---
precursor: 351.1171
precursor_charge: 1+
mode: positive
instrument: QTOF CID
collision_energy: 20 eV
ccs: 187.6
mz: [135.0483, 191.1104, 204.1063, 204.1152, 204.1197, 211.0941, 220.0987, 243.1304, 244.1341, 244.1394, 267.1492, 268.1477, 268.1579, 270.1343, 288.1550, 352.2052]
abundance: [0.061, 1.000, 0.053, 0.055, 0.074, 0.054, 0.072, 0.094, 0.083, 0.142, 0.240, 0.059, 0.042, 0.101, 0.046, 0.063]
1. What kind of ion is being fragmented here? [M+H]+
2. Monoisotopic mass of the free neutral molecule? 350.1100
3. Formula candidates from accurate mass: C17H19FN2O3S (-0.6 ppm), C20H15F5 (+1.2 ppm), C14H17F3N2O5 (+2.5 ppm), C9H15F5N6O3 (-7.9 ppm), C15H23ClO7 (-9.7 ppm); 103 CHNOPSFCl formulas within 10 ppm
4. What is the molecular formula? C17H19FN2O3S
5. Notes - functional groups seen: aniline nitrogen; sulfonamide; benzene ring; aryl fluoride
6. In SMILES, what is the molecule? Cc1cc(CS(=O)(=O)N2CC3(CCCC3)c3cccc(F)c32)no1
